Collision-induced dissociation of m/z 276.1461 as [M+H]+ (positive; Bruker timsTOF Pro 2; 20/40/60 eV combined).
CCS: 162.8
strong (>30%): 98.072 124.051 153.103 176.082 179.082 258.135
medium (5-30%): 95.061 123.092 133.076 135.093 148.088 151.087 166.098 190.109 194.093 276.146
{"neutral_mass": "275.1382", "candidate_formulas": "C8H20F3N5S (-1.2 ppm), C10H18FN5O3 (-2.0 ppm), C13H17N5O2 (+2.2 ppm), C7H19F2N5O4 (-6.1 ppm); 11 CHNOPSFCl formulas within 10 ppm", "formula": "C13H17N5O2", "smiles": "Cc1cc(NC(=O)C2CCOC2c2cnn(C)c2)[nH]n1", "name": "(2S,3S)-2-(1-methyl-1H-pyrazol-4-yl)-N-(3-methyl-1H-pyrazol-5-yl)oxolane-3-carboxamide"}
